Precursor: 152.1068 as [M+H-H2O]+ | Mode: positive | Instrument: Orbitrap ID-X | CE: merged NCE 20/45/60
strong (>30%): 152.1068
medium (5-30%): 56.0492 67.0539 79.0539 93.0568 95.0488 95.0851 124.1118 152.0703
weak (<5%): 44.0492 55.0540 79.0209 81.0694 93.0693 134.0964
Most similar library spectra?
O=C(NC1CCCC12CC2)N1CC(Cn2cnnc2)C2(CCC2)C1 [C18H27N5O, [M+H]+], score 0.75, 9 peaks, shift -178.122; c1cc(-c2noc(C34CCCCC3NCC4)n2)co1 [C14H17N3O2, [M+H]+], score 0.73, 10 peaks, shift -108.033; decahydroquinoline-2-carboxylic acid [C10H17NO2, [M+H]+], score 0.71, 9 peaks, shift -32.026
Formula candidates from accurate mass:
C9H15NO2 (-1.1 ppm)
Formula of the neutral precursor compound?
C9H15NO2
Label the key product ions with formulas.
124.1118 C8H14N+; 95.0851 C7H11+; 79.0539 C6H7+; 67.0539 C5H7+; 56.0492 C3H6N+
Unsaturation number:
3
Compound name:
3-azabicyclo[3.3.1]nonane-9-carboxylic acid
Elucidated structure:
O=C(O)C1C2CCCC1CNC2
